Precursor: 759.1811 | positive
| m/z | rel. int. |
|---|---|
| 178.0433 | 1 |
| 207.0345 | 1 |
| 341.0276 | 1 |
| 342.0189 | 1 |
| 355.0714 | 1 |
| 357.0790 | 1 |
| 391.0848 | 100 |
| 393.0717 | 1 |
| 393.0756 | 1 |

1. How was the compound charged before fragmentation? [2M+Na]+
2. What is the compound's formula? C18H16N4O3S
3. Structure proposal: O=C(O)c1cccc(C(=O)N2CCN(c3ncnc4sccc34)CC2)c1
4. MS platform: Bruker timsTOF Pro 2
5. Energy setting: 20/40/60 eV combined
